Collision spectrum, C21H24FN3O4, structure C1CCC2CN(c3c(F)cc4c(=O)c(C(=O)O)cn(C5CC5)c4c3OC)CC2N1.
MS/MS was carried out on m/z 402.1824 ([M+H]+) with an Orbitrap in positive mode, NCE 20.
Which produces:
> 30 %: [402.1825 [C21H25FN3O4+]]
5–30 %: [358.1927 [C20H25FN3O2+] / 261.1033 [C14H14FN2O2+]]
≤ 5 %: [305.0934 [C15H14FN2O4+] / 110.0965 [C7H12N+]]
